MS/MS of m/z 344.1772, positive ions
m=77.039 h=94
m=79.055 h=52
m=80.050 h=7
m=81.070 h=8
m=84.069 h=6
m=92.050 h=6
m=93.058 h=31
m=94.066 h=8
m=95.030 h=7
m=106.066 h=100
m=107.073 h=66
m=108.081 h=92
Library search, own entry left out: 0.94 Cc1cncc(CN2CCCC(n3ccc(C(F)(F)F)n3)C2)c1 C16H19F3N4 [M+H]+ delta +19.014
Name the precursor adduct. [M+H]+
Determine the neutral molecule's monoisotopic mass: 343.1696
Empirical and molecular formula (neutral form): C19H22FN3O2
Signature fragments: 77.039 = phenyl
Sum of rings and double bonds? 10
List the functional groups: amide, tertiary amine, benzene ring, pyridine, piperazine, aryl fluoride
Give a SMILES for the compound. Cc1cncc(CN2CCN(C(=O)COc3ccc(F)cc3)CC2)c1
Instrument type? Bruker timsTOF Pro 2
Which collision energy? 60 eV
Collision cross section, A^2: 182.6
